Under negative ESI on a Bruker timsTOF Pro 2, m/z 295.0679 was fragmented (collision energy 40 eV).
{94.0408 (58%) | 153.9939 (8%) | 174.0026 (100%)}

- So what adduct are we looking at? [M-H]-
- Possible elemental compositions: C10H7F3N8 (+2.0 ppm), C12H13FN4O2S (+2.9 ppm), C12H22ClO2PS (-5.0 ppm), C9H11F3N4O4 (+6.5 ppm), C10H17ClN2O6 (-7.9 ppm); 49 CHNOPSFCl formulas within 10 ppm
- Which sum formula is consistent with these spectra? C12H13FN4O2S
- What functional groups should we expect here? sulfonamide, benzene ring, pyrimidine, aryl fluoride
- Give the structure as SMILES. O=S(=O)(NCCNc1ncccn1)c1ccccc1F
- Record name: 2-fluoro-N-{2-[(pyrimidin-2-yl)amino]ethyl}benzene-1-sulfonamide
